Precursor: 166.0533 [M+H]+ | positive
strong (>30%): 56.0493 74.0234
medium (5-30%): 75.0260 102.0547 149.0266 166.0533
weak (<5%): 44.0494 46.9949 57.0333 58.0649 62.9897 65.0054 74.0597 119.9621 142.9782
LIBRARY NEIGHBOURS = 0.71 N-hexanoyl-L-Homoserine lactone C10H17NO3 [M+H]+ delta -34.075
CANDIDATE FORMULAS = C5H11NO3S (+0.4 ppm)
FORMULA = C5H11NO3S
CLASS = Amino acids, peptides, and analogues
SMILES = O=C(O)C(N)CC[S+](C)[O-]
INSTRUMENT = Orbitrap ID-X
COLLISION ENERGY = merged NCE 15/20/60
